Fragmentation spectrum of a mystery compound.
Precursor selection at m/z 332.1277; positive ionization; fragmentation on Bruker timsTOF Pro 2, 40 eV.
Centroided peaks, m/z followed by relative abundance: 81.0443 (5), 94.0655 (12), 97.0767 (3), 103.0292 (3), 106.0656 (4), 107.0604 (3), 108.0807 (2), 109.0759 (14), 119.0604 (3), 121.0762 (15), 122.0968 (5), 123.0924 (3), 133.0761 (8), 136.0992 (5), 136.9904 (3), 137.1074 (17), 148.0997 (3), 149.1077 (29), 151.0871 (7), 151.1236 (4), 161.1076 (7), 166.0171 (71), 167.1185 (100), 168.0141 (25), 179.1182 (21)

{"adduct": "[M+H]+", "formula": "C16H18ClN5O", "smiles": "CCn1cc(C2OCCC2CNc2ncc(C#N)cc2Cl)cn1"}
